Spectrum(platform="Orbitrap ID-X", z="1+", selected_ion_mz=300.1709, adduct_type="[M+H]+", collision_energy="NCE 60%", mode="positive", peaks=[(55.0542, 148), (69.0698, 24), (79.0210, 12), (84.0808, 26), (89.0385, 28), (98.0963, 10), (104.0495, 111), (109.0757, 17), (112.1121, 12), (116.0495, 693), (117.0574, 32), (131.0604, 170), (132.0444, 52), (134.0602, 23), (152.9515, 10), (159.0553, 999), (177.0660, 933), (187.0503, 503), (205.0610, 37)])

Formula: C17H21N3O2
Smiles: CC1CCCN(C(=O)c2cccc(-n3cc[nH]c3=O)c2)CC1
Name: 1-[3-(4-methylazepane-1-carbonyl)phenyl]-2,3-dihydro-1H-imidazol-2-one
